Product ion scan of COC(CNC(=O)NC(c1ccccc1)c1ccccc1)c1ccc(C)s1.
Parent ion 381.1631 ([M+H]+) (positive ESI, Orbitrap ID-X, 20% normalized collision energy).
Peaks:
abundant (over 30%): 167.0854 [C13H11+]. less abundant (5 to 30%): 140.0528 [C7H10NS+], 207.0918 [C14H11N2+]. low abundance (up to 5%): 349.1366 [C21H21N2OS+].
